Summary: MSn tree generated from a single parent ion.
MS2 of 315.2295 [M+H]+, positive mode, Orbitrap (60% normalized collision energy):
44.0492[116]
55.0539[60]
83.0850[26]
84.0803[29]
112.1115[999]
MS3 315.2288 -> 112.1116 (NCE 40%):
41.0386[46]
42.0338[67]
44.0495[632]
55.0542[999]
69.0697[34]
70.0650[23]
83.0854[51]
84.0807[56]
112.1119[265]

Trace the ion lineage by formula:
C17H27N6+ -(C10H13N5)-> C7H14N+
formula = C17H26N6
smiles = Cc1cc(N2CCCC2)n2nc(CN3CCCCC3C)nc2n1
name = 2-METHYL-1-{[5-METHYL-7-(PYRROLIDIN-1-YL)-[1,2,4]TRIAZOLO[1,5-A]PYRIMIDIN-2-YL]METHYL}PIPERIDINE
